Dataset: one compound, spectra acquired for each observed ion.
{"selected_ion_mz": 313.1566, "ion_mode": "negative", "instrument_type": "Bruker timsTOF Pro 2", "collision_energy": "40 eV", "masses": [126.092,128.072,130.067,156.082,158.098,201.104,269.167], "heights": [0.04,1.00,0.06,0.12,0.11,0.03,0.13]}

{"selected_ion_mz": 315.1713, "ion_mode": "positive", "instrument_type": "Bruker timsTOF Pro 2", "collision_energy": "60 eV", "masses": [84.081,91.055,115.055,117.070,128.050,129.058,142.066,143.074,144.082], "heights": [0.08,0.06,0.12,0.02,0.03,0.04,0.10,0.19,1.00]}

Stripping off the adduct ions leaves 314.1639 from 313.1566 as [M-H]-; 314.1640 from 315.1713 as [M+H]+.
Q: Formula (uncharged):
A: C18H22N2O3
Q: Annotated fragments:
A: from the [M-H]- precursor, 269.167 C17H21N2O-, 158.098 C11H12N-, 156.082 C11H10N-, 130.067 C9H8N-, 128.072 C6H10NO2-
Q: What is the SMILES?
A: Cc1cccc2c(CCC(=O)N3CCC(C)(C(=O)O)C3)c[nH]c12
Q: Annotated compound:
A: 3-methyl-1-[3-(7-methyl-1H-indol-3-yl)propanoyl]pyrrolidine-3-carboxylic acid
